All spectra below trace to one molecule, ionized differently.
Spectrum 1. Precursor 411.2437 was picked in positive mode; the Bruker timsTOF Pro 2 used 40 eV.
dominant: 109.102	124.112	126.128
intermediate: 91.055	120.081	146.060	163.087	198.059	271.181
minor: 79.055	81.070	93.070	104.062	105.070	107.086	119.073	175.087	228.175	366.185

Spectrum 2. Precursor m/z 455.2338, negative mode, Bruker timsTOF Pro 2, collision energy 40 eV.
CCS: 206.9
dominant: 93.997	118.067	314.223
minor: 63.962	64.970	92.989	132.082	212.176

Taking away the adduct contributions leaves 410.2364 from 411.2437 as [M+H]+; 410.2356 from 455.2338 as [M+HCOO]-.
Best-fit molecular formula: C20H34N4O3S
Write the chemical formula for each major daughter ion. from the [M+HCOO]- precursor, 314.223 C19H28N3O-, 118.067 C8H8N-, 93.997 CH4NO2S-, 92.989 CH3NO2S-
What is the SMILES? CNS(=O)(=O)Cc1ccc(CNC(=O)NCC2(N(C)C)CCCCCC2)cc1
